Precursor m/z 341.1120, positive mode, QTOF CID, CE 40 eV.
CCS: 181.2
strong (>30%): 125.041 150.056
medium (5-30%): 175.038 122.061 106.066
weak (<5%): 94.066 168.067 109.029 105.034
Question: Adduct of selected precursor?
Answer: [M+H]+
Question: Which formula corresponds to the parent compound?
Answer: C16H15F3N2O3
Question: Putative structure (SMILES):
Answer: Cc1cc(=O)c(C(=O)NCc2ccc(OC(F)F)c(F)c2)cn1C
